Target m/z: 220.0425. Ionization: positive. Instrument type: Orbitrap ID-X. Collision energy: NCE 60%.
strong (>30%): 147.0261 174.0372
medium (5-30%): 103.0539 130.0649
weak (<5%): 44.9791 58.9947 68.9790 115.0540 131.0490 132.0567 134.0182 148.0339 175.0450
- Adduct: [M+H]+
- Which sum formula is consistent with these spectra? C11H9NO2S
- Molecular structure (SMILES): O=C(O)Cc1scnc1-c1ccccc1
